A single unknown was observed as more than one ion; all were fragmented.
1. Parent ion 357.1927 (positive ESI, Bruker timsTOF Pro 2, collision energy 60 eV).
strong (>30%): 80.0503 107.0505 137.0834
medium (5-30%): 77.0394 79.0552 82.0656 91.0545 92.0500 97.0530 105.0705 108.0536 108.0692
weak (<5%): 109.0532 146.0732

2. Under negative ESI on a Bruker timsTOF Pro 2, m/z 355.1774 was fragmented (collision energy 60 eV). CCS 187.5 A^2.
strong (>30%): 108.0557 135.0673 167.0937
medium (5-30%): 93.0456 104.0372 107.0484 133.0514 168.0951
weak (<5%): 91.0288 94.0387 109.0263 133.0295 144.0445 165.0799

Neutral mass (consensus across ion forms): 356.1854 from 357.1927 as [M+H]+; 356.1847 from 355.1774 as [M-H]-
Which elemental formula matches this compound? C19H24N4O3. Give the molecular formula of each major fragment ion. from the [M+H]+ precursor, 137.0834 C6H9N4+; 107.0505 C7H7O+; 92.0500 C6H6N+; 80.0503 C5H6N+; 77.0394 C6H5+. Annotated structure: CC=CCOc1cccc(CC(=O)N2CC(OC)C(c3c[nH]nn3)C2)c1.
